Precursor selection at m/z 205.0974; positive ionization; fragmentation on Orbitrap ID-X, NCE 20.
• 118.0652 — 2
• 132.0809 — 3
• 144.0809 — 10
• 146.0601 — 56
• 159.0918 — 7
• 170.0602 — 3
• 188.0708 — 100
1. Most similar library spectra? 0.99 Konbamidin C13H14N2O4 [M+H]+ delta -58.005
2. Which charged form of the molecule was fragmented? [M+H]+
3. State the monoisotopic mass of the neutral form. 204.0899
4. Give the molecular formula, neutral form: C11H12N2O2
5. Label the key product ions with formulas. 188.0708 C11H10NO2+, 159.0918 C10H11N2+, 144.0809 C10H10N+
6. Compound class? Indolyl carboxylic acids and derivatives
7. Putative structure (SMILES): NC(Cc1c[nH]c2ccccc12)C(=O)O
8. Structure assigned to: tryptophan
9. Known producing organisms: Atractylodes lancea, Solanum lycopersicum, Caenorhabditis elegans and others
